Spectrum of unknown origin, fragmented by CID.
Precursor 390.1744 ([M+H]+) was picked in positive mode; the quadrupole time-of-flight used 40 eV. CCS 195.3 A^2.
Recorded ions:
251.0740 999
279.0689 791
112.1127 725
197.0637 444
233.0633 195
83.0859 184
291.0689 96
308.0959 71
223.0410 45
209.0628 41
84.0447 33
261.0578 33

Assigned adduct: [M+H]+. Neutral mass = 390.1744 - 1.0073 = 389.1671 Da.
Elemental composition C19H21F2N5O2 (+2.0 ppm, RDBE 11), picked from 87 formulas within 10 ppm.
Fragments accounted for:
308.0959 C13H12F2N5O2+, loss of C6H10
291.0689 C13H9F2N4O2+, loss of C6H13N
279.0689 C12H9F2N4O2+, loss of C7H13N
251.0740 C11H9F2N4O+, loss of C8H13NO
233.0633 C11H7F2N4+, loss of C8H15NO2
223.0410 C12H4FN4+, loss of C7H18FNO2
197.0637 C8H7F2N4+, loss of C11H15NO2
112.1127 C7H14N+, loss of C12H8F2N4O2
83.0859 C6H11+, loss of C13H11F2N5O2
Matched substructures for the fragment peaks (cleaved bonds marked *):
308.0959 *N1CC(C(=O)Nc2nc(-c3c(F)cccc3F)n[nH]2)CC1=O
291.0689 *CC(CC(*)=O)C(=O)Nc1nc(-c2c(F)cccc2F)n[nH]1
279.0689 *C(=O)CC(*)C(=O)Nc1nc(-c2c(F)cccc2F)n[nH]1
197.0637 *Nc1nc(-c2c(F)cccc2F)n[nH]1
This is 1-cyclohexyl-N-[3-(2,6-difluorophenyl)-1H-1,2,4-triazol-5-yl]-5-oxopyrrolidine-3-carboxamide (C19H21F2N5O2): O=C(Nc1nc(-c2c(F)cccc2F)n[nH]1)C1CC(=O)N(C2CCCCC2)C1
No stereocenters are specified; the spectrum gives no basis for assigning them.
